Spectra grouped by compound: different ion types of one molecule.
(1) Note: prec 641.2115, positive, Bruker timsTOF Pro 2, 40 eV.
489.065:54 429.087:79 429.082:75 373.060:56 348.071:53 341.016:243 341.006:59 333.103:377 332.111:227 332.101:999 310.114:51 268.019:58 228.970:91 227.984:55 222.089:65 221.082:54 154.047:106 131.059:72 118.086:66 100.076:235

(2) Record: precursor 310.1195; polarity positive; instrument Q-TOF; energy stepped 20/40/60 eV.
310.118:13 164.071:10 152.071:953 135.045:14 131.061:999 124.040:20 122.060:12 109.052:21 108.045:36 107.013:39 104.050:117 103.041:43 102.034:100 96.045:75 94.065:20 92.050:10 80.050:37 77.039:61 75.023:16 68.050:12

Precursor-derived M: 309.1111 from 641.2115 as [2M+Na]+, 309.1122 from 310.1195 as [M+H]+.
- Neutral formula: C17H15N3O3
- Which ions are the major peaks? from the [2M+Na]+ precursor, 332.101 C17H15N3NaO3+
- Record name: 2-[(3-cyanophenyl)amino]-N-(2,3-dihydro-1,4-benzodioxin-6-yl)acetamide
- What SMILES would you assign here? N#Cc1cccc(NCC(=O)Nc2ccc3c(c2)OCCO3)c1
